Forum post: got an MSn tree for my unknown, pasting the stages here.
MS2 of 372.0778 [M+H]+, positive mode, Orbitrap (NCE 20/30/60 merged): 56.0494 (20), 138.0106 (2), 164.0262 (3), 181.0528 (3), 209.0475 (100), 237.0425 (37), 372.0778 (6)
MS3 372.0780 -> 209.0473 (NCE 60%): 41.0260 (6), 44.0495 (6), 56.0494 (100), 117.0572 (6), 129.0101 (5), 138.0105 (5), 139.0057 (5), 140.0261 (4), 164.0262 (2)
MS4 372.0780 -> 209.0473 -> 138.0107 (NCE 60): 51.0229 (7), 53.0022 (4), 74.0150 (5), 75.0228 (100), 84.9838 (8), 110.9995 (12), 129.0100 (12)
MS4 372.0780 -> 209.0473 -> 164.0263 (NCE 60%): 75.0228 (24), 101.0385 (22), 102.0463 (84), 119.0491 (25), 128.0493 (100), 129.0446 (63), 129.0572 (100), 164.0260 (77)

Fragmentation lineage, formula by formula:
C15H19ClN3O4S+ -(C5H9NO3S)-> C10H10ClN2O+ -(C3H5NO)-> C7H5ClN+
C15H19ClN3O4S+ -(C5H9NO3S)-> C10H10ClN2O+ -(CH3NO)-> C9H7ClN+
Predicted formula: C15H18ClN3O4S
Canonical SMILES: O=C(CN1CCN(c2cccc(Cl)c2)C1=O)NC1CCS(=O)(=O)C1
